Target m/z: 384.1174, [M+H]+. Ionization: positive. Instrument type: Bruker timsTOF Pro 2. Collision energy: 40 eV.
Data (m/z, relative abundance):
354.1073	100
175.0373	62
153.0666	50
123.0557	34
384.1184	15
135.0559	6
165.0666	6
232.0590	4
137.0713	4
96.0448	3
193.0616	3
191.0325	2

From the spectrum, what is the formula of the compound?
C17H16F3N3O4
Translate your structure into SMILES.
O=C(Cn1cnc2c(c1=O)COCC2)NCc1ccc(OC(F)(F)F)cc1
